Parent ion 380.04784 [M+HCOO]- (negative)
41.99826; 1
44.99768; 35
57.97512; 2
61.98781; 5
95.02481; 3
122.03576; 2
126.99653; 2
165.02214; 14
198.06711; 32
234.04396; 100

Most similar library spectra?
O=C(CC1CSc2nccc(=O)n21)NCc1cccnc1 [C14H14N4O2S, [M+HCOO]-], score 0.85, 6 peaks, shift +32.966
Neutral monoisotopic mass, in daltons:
335.0495
What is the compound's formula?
C15H14ClN3O2S
Annotate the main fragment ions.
95.02481 C4H3N2O-
Interpret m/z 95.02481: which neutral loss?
C12H12ClNO3S
Structure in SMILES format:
O=C(CC1CSc2nccc(=O)n21)NCc1ccccc1Cl
Instrument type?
Orbitrap ID-X, MSn scans merged into one pseudo-MS2
Collision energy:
merged NCE 15/20/40/60
